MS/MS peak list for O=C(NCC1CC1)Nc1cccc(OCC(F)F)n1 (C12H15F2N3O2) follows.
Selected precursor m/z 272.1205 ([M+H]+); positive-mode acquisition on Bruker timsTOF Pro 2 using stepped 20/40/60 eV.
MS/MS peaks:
INTERMEDIATE: 119.025
DOMINANT: 82.053 / 93.045 / 110.048 / 175.068 / 201.048 / 218.074 / 272.121
Ion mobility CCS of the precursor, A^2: 162.3
